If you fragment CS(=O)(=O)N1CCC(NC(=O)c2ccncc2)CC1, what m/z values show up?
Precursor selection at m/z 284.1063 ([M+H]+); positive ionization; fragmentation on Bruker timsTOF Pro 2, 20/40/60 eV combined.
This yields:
	peak 78.034 / 4 C5H4N+
	peak 79.042 / 20 C5H5N+
	peak 80.049 / 12 C5H6N+
	peak 82.065 / 14 C5H8N+
	peak 84.081 / 8 C5H10N+
	peak 93.057 / 7 C6H7N+
	peak 95.060 / 3 C5H7N2+
	peak 106.029 / 10 C6H4NO+
	peak 108.013 / 3 C2H6NO2S+
	peak 123.056 / 21 C6H7N2O+
	peak 162.059 / 10 C6H12NO2S+
	peak 284.107 / 100 C12H18N3O3S+
Ion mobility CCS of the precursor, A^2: 164.6
